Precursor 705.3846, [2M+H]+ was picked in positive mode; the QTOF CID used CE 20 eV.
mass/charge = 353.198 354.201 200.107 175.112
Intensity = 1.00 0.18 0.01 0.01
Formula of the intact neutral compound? C20H24N4O2
Best-matching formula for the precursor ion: C40H49N8O4+
Structure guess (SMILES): C1COCCC1(c1ccc(C)cc1)c1noc(-c2cc(C(C)C)[nH]n2)n1
